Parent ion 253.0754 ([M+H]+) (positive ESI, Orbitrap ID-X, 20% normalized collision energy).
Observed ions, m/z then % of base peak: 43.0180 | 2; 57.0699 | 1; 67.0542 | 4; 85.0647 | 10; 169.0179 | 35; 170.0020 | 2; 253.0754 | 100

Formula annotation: C10H12N4O2S
Putative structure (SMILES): O=c1[nH]c(=S)n(CC2CCCO2)c2nc[nH]c12
